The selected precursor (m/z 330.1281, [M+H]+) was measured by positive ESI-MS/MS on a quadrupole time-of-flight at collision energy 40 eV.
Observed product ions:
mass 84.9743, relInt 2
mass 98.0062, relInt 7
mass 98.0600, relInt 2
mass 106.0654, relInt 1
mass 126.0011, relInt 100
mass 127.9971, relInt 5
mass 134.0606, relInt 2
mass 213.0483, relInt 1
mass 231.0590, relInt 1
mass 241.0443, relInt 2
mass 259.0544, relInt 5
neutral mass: 329.1198
formula: C17H19N3O2S
smiles: Cc1nc(C(=O)Nc2cccc(C(=O)N3CCCC3)c2C)cs1
